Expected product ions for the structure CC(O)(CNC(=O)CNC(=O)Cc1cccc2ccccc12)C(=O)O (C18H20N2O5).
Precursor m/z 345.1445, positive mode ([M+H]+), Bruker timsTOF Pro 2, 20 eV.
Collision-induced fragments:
> 30 % at m/z 120.0659 [C4H10NO3+]; 226.0868 [C14H12NO2+].
5–30 % at m/z 74.0600 [C3H8NO+]; 131.0819 [C5H11N2O2+]; 141.0706 [C11H9+]; 159.0773 [C6H11N2O3+]; 170.0969 [C12H12N+]; 177.0875 [C6H13N2O4+]; 198.0920 [C13H12NO+]; 327.1337 [C18H19N2O4+].
≤ 5 % at m/z 345.1437 [C18H21N2O5+].
